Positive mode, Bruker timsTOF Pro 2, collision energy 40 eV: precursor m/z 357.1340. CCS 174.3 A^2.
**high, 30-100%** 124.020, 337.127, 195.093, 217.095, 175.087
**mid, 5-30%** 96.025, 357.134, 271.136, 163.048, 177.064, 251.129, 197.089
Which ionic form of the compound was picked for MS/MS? [M+H]+
Formula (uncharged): C16H16F4N4O
Which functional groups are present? amide, pyridine, piperidine, imidazole, trifluoromethyl, aryl fluoride
Q: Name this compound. 3-fluoro-4-{3-[1-methyl-4-(trifluoromethyl)-1H-imidazol-2-yl]piperidine-1-carbonyl}pyridine
In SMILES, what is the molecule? Cn1cc(C(F)(F)F)nc1C1CCCN(C(=O)c2ccncc2F)C1
